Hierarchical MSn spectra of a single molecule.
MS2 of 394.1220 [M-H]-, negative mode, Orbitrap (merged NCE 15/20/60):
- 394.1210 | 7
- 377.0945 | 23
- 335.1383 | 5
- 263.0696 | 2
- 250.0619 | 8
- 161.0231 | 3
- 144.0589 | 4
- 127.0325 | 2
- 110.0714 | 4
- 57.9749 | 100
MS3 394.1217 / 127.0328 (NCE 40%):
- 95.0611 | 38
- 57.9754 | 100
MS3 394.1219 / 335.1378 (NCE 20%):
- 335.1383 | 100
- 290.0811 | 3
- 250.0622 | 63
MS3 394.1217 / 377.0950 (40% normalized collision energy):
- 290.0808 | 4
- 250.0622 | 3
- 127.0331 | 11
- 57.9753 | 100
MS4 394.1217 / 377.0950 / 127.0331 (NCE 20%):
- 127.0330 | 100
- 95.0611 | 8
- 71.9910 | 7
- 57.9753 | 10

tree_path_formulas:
C21H20N3O3S-, minus C16H13NO3 gives C5H7N2S-
C21H20N3O3S-, minus CHNS gives C20H19N2O3-
C21H20N3O3S-, minus H3N gives C21H17N2O3S-, minus C16H10O3 gives C5H7N2S-
Question: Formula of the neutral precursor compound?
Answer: C21H21N3O3S
Question: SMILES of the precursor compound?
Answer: CCC(CC(c1ccccc1)c1c(O)c2ccccc2oc1=O)=NNC(N)=S
